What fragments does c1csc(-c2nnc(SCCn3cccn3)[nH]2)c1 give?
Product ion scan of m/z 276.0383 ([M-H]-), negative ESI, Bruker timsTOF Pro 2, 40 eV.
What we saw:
#Peak m/z;Abund;Ion
67.0304;29;C3H3N2-
120.9989;3;
150.0140;32;C6H4N3S-
151.9627;20;
152.9710;15;
180.9771;3;C6H3N3S2-
181.9850;100;C6H4N3S2-
208.0013;10;C8H6N3S2-
Collision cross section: 162.5
